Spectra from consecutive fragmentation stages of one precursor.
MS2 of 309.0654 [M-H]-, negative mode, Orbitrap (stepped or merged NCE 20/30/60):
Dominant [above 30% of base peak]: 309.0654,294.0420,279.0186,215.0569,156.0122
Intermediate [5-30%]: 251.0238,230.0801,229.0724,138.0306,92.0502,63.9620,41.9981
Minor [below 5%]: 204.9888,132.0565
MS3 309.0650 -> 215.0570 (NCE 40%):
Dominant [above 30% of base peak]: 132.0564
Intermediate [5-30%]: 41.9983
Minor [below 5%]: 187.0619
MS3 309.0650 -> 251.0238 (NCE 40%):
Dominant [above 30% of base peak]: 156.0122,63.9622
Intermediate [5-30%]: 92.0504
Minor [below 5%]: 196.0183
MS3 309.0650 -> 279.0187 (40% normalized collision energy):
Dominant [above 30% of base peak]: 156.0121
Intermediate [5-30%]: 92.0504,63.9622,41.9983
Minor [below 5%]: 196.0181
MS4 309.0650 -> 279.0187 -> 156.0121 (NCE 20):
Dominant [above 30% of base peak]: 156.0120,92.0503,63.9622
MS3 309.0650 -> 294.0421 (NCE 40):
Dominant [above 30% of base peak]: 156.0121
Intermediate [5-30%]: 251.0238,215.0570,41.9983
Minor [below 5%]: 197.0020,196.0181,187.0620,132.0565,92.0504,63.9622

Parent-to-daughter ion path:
C12H13N4O4S- -(C3H6O)-> C9H7N4O3S-
C12H13N4O4S- -(C2H6)-> C10H7N4O4S- -(C4HN3O2)-> C6H6NO2S-
C12H13N4O4S- -(CH3)-> C11H10N4O4S-
formula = C12H14N4O4S
class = Benzenesulfonamides
name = Sulfadoxine
smiles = COc1ncnc(NS(=O)(=O)c2ccc(N)cc2)c1OC
